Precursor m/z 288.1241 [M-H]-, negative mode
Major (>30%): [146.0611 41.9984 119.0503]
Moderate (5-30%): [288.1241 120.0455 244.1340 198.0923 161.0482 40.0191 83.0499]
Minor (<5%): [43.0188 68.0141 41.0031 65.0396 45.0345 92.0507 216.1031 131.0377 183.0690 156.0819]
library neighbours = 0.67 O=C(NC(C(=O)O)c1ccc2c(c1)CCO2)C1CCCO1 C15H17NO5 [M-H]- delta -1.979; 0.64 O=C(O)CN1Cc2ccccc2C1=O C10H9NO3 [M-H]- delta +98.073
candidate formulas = C16H19NO4 (-0.1 ppm), C7H21FN5O4P (-0.5 ppm), C9H19N7O2S (-2.5 ppm), C11H20ClN5O2 (+2.8 ppm); 13 CHNOPSFCl formulas within 5 ppm
formula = C16H19NO4
fragments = 244.1340 C15H18NO2-; 198.0923 C13H12NO-; 161.0482 C9H7NO2-; 146.0611 C9H8NO-; 120.0455 C7H6NO-; 83.0499 C5H7O-; 41.9984 CNO-; 40.0191 C2H2N-
diagnostic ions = 41.9984 = cyanate
rdbe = 8
smiles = CCOC1CC2(C1)CC2NC(=O)c1cccc(C(=O)O)c1
instrument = Orbitrap ID-X, MSn scans merged into one pseudo-MS2
collision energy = NCE 20/30/40/60 merged
